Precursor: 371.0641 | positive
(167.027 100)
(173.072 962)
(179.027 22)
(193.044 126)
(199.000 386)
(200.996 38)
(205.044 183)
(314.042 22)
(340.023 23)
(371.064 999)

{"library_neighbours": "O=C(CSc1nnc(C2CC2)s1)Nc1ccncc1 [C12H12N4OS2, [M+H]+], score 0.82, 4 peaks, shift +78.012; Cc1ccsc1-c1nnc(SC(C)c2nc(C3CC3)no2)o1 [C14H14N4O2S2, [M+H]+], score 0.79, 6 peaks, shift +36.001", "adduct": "[M+H]+", "neutral_mass": "370.0558", "formula": "C17H14N4O2S2", "fragments": "205.044 C10H9N2OS+; 199.000 C7H7N2OS2+; 193.044 C9H9N2OS+; 173.072 C10H9N2O+; 167.027 C7H7N2OS+", "smiles": "CC(Sc1nc2ccsc2c(=O)n1C)c1nc2ccccc2c(=O)[nH]1", "instrument": "Bruker timsTOF Pro 2", "collision_energy": "20 eV", "ccs": "183.0"}
